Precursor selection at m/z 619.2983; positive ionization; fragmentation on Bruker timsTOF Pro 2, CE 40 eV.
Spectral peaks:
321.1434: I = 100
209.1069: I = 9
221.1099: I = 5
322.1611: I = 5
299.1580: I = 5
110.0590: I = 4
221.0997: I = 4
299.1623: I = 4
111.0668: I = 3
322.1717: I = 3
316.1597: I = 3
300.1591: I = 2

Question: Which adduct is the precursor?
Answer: [2M+Na]+
Question: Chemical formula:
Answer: C15H18N6O
Question: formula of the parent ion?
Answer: C30H36N12NaO2+
Question: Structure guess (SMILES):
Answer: CCn1cc(CNc2ccc(-n3cc(CO)nn3)cc2)cn1
Question: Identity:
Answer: [1-(4-{[(1-ethyl-1H-pyrazol-4-yl)methyl]amino}phenyl)-1H-1,2,3-triazol-4-yl]methanol
